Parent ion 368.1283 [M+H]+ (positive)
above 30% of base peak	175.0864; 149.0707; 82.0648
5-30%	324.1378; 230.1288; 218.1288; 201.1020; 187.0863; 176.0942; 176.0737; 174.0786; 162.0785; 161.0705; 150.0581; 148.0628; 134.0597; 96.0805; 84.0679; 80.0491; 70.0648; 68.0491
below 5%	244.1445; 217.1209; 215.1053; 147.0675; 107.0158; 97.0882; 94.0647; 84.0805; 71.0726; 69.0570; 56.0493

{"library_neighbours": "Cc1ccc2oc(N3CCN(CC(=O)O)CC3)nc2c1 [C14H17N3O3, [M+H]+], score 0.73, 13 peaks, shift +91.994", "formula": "C16H21N3O5S", "fragments": "175.0864 C10H11N2O+; 149.0707 C8H9N2O+; 82.0648 C5H8N+", "rdbe": "8", "smiles": "C1CN(c2nc3cc(C)ccc3o2)CCN1CCS(=O)(=O)CC(=O)O", "instrument": "Orbitrap ID-X", "collision_energy": "45% (normalized)"}
